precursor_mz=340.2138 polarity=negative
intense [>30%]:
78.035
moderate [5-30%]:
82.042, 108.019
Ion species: [M-H]-. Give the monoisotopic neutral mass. 341.2216. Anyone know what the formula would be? C19H27N5O. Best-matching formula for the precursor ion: C19H26N5O-. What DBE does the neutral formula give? 9. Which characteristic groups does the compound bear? urea, pyridine, pyrazole. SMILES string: CCC(c1ccncc1)N(C)C(=O)Nc1ccnn1C1CCCCC1. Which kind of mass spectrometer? Bruker timsTOF Pro 2. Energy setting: 60 eV. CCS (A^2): 192.2.
